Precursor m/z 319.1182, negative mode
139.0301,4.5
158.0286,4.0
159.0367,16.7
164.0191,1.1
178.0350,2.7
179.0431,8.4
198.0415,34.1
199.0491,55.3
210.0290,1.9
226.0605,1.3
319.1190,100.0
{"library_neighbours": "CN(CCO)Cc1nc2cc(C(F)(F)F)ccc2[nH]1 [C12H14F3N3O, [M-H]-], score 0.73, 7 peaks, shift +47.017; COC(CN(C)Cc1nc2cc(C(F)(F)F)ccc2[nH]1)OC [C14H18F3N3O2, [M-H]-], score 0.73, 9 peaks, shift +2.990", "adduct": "[M-H]-", "formula": "C16H15F3N4", "precursor_ion": "C16H14F3N4-", "smiles": "CN(Cc1ccncc1)Cc1nc2cc(C(F)(F)F)ccc2[nH]1", "instrument": "Bruker timsTOF Pro 2", "collision_energy": "stepped 20/40/60 eV", "ccs": "173.2"}
